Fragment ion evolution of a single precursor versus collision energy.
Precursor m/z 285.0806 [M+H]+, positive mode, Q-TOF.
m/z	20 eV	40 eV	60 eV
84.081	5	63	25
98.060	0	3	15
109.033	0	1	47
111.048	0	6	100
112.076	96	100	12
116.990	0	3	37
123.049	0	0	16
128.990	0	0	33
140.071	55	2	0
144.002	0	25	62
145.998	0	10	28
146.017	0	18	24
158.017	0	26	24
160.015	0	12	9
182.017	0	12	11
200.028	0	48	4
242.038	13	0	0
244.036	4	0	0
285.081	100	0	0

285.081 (C13H15ClFN2O2+) rules the low-energy spectrum, and 111.048 (C6H6FN+) rules the high-energy one.
- Formula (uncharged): C13H14ClFN2O2
- Propose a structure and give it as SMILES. CN1CC(C(=O)Nc2ccc(F)c(Cl)c2)CCC1=O
